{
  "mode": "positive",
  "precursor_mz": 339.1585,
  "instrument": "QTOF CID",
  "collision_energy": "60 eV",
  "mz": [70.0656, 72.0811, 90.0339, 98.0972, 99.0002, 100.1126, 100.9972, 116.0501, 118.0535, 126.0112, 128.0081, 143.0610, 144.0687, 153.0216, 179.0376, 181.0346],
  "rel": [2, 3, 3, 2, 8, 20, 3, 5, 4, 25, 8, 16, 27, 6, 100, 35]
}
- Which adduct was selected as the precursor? [M+H]+
- From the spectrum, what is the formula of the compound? C16H23ClN4O2
- Determine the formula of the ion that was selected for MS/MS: C16H24ClN4O2+
- What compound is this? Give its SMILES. CCN(CC(C)(C)O)C(=O)NC(C)c1nc2cc(Cl)ccc2[nH]1
